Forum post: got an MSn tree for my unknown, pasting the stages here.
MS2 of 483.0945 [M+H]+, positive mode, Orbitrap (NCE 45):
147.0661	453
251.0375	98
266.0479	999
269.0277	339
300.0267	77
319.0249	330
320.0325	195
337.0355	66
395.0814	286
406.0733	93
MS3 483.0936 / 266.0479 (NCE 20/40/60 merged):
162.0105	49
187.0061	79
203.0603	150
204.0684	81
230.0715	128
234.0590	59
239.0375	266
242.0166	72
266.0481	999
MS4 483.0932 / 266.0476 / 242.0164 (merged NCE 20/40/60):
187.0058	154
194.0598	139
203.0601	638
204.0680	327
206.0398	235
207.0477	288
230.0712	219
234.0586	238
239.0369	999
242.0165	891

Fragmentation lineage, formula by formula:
C23H15ClF3N6O+, minus C8H6F3N3O gives C15H9ClN3+
Q: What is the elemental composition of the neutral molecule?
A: C23H14ClF3N6O
Q: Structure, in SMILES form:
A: [O-][n+]1cccc(-c2nc3c(Cl)cccc3cc2C(Nc2ncnc3cccnc23)C(F)(F)F)c1
Q: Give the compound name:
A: Seletalisib
